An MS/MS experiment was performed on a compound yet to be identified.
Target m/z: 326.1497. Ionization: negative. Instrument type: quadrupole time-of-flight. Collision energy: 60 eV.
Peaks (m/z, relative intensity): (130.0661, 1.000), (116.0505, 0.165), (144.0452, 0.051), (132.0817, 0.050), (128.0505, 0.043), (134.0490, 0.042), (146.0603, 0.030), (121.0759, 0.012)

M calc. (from [M-H]-): 326.1497 + 1.0073 = 327.1570 Da
Elemental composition C18H21N3O3 (-4.0 ppm, RDBE 10), picked from 36 formulas within 10 ppm.
Main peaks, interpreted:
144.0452 C9H6NO-, loss of C9H14N2O2
134.0490 C7H6N2O-, loss of C11H14NO2
132.0817 C9H10N-, loss of C9H10N2O3
130.0661 C9H8N-, loss of C9H12N2O3
128.0505 C9H6N-, loss of C9H14N2O3
116.0505 C8H6N-, loss of C10H14N2O3
Hit: 2-{1-[2-(1,3,5-trimethyl-1H-pyrazol-4-yl)acetyl]-2,3-dihydro-1H-indol-3-yl}acetic acid, C18H21N3O3, c1cccc2c1C(CC(=O)O)CN2C(=O)Cc1c(C)nn(C)c1C
